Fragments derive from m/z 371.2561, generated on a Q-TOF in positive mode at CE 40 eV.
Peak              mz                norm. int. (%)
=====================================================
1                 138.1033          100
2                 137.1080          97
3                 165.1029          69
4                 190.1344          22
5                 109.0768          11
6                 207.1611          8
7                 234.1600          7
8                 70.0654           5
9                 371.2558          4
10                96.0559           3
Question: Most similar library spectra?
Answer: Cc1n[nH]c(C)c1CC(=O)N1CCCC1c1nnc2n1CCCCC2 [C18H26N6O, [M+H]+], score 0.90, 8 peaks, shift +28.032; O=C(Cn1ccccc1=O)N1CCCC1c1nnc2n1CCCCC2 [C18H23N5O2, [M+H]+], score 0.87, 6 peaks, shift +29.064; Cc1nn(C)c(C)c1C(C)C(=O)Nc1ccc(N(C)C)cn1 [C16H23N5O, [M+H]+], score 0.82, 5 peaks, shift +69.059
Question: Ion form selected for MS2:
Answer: [M+H]+
Question: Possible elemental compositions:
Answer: C19H34F4O2 (-1.8 ppm), C20H30N6O (+1.9 ppm), C19H35ClN4O (-3.0 ppm), C15H30F4N6 (+5.4 ppm), C13H35N6O4P (+8.3 ppm); 27 CHNOPSFCl formulas within 10 ppm
Question: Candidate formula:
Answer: C20H30N6O
Question: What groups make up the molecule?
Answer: amide; pyrrolidine; pyrazole
Question: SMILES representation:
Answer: CCn1nc(C)c(CC(=O)N2CCCC2c2nnc3n2CCCCC3)c1C
